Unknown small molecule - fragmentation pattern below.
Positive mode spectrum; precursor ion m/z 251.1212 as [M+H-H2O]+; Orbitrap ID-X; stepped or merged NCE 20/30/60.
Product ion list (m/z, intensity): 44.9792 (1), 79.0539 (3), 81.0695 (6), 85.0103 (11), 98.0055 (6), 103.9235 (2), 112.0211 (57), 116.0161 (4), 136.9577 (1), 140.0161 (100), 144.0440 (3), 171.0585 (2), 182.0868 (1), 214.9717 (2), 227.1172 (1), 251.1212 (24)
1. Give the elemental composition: C13H20N2O2S
2. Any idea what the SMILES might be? CN(CC1(O)CCCC1)C(=O)CCc1cscn1
